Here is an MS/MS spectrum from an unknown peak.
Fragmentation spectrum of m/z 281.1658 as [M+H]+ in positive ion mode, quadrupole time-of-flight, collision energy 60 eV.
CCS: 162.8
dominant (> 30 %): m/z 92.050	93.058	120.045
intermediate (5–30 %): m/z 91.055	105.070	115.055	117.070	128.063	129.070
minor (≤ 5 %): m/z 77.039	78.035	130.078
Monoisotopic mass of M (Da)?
280.1576
What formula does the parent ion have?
C18H21N2O+
Major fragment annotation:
129.070 C10H9+, 128.063 C10H8+, 120.045 C7H6NO+, 117.070 C9H9+, 115.055 C9H7+, 93.058 C6H7N+, 92.050 C6H6N+, 91.055 C7H7+
Which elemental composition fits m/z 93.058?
C6H7N+
What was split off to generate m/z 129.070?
C8H12N2O
What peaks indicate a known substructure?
91.055 = benzyl/tropylium; 77.039 = phenyl
Neutral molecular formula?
C18H20N2O
Total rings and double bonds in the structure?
10
What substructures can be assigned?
amide, benzene ring, pyridine
Structure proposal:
O=C(Cc1cccnc1)NCCC1Cc2ccccc2C1
Exam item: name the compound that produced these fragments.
N-[2-(2,3-dihydro-1H-inden-2-yl)ethyl]-2-(pyridin-3-yl)acetamide
